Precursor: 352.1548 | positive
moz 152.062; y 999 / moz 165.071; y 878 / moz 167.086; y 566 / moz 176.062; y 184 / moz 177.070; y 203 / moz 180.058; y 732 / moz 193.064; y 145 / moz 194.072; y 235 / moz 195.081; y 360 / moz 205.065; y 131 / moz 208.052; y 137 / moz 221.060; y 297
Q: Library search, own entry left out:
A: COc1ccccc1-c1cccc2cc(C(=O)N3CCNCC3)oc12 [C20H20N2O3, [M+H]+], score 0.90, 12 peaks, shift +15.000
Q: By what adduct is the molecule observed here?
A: [M+H]+
Q: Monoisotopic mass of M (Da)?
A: 351.1471
Q: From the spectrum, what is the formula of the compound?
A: C21H21NO4
Q: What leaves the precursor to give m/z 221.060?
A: C6H13NO2
Q: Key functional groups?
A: amide; methoxy; benzene ring; furan
Q: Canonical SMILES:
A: COc1ccccc1-c1cccc2cc(C(=O)NC3CCOCC3)oc12
Q: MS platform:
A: Bruker timsTOF Pro 2
Q: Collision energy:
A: 60 eV
Q: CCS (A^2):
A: 186.4
